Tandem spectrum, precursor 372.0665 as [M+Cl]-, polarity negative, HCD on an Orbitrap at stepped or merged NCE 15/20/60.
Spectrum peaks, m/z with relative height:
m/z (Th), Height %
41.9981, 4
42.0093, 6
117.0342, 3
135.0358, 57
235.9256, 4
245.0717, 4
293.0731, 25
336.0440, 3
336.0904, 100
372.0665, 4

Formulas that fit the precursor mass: C9H22ClF2N5S2 (-0.7 ppm), C17H12FN5O2 (-1.2 ppm), C9H14ClF2N9O (-2.1 ppm), C20H19NS2 (+3.6 ppm), C12H15F4N5S (-3.9 ppm); 39 CHNOPSFCl formulas within 5 ppm. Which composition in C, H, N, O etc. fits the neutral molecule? C17H12FN5O2. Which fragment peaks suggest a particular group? 41.9981 = cyanate. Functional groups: amide, benzene ring, furan, aryl fluoride. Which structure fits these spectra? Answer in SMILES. O=C(NCc1nnnn1-c1ccc(F)cc1)c1cc2ccccc2o1.
